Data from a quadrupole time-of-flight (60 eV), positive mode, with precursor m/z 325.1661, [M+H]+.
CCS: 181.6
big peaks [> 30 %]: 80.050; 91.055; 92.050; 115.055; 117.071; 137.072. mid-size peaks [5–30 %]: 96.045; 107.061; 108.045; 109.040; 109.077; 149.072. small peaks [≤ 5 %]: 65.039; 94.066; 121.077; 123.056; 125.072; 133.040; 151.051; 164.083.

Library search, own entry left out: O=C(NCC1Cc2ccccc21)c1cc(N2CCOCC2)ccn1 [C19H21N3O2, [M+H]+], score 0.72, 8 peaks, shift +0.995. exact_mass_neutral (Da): 324.1586. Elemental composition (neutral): C18H20N4O2. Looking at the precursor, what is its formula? C18H21N4O2+. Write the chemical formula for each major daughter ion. 117.071 C9H9+; 115.055 C9H7+; 91.055 C7H7+. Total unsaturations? 11. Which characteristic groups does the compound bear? urea, benzene ring, pyrimidine. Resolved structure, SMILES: O=c1c2c(ncn1C)CN(C(=O)NC1Cc3ccccc3C1)CC2.
